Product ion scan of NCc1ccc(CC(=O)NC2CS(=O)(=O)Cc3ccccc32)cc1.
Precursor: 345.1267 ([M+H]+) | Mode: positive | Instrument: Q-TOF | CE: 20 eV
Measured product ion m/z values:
strong (>30%): 105.071 [C8H9+] 131.050 [C9H7O+] 181.032 [C9H9O2S+] 328.101 [C18H18NO3S+]
medium (5-30%): 117.070 [C9H9+] 345.128 [C18H21N2O3S+]
